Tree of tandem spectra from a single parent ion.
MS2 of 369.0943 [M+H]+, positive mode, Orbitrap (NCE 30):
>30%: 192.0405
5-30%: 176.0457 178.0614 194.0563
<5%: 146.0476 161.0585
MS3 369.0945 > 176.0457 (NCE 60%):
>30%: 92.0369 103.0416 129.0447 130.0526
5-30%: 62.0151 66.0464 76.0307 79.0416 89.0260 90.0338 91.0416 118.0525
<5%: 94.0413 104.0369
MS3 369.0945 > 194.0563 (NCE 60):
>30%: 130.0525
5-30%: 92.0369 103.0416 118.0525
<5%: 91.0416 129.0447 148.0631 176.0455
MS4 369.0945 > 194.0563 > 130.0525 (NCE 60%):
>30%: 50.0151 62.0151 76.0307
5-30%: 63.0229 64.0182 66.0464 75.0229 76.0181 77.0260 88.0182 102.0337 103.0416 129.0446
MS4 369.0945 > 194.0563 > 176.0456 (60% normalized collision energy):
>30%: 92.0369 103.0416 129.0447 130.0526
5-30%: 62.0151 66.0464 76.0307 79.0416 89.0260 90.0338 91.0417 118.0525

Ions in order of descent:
C16H13N6O5+ -(C8H7N3O3)-> C8H6N3O2+
C16H13N6O5+ -(C8H5N3O2)-> C8H8N3O3+ -(H2NO3)-> C8H6N2+
C16H13N6O5+ -(C8H5N3O2)-> C8H8N3O3+ -(H2O)-> C8H6N3O2+
{"formula": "C16H12N6O5", "smiles": "O=[N+]([O-])c1ccc2nc(COCc3nc4ccc([N+](=O)[O-])cc4[nH]3)[nH]c2c1"}
